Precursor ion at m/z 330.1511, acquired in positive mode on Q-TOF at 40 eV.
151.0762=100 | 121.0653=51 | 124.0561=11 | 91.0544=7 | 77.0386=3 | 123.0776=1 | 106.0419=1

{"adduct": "[M+H]+", "formula": "C19H20FNO3", "fragments": "124.0561 C7H7FN+; 121.0653 C8H9O+; 91.0544 C7H7+", "rdbe": "10", "smiles": "c1c(F)ccc2c1N(C(=O)Cc1ccc(OC)cc1OC)CCC2"}
